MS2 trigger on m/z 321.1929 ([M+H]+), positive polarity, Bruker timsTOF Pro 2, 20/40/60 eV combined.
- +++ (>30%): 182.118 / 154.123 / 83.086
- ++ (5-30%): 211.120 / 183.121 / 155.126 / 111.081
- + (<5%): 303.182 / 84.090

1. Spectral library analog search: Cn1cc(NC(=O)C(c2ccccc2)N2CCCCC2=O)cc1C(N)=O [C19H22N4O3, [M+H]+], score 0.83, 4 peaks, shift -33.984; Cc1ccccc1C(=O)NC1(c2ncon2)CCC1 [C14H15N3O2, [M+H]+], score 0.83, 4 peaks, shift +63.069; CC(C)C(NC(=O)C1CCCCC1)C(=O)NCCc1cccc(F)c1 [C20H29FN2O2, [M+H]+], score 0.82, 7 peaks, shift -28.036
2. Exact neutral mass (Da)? 320.1848
3. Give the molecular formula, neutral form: C16H24N4O3
4. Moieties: amide
5. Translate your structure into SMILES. CC(NC(=O)C1CCCCC1)C(=O)NCc1nc(C2CC2)no1
